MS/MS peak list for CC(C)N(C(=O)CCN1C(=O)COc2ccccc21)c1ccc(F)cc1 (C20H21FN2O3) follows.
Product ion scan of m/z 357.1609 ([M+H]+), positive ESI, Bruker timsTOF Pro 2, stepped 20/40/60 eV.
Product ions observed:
DOMINANT, over 30%:
134.061, 162.056, 204.067 [C11H10NO3+]
INTERMEDIATE, 5 to 30%:
107.050, 357.163 [C20H22FN2O3+]
MINOR, up to 5%:
77.040, 150.056, 166.067 [C9H9FNO+]
CCS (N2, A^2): 183.9
